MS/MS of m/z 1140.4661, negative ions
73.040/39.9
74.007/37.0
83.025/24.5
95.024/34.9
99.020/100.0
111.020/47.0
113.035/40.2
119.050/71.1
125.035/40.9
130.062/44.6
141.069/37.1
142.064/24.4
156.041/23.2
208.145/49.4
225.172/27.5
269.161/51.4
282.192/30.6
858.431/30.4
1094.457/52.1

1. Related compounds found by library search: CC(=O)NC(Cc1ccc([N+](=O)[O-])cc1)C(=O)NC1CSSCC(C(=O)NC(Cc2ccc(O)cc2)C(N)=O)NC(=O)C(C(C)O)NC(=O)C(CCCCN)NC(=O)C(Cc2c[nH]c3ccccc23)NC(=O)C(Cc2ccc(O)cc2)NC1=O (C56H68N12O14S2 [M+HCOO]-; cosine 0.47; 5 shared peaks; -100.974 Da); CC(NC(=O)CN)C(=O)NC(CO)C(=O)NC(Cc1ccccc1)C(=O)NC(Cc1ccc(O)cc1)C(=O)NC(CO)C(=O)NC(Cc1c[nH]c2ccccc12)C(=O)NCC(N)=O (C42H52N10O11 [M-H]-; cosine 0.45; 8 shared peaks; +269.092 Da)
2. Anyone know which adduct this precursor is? [M+HCOO]-
3. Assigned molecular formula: C54H69N11O10S2
4. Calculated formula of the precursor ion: C55H70N11O12S2-
5. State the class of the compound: Amino acids, peptides, and analogues
6. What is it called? Lanreotide
7. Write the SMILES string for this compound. O=C(N)C(NC(=O)C1CSSCC(NC(=O)C(N)Cc2ccc3ccccc3c2)C(=O)NC(Cc2ccc(O)cc2)C(=O)NC(Cc2c[nH]c3ccccc23)C(=O)NC(CCCCN)C(=O)NC(C(C)C)C(=O)N1)C(C)O
8. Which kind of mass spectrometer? Orbitrap ID-X
9. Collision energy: NCE 15/20/60 merged
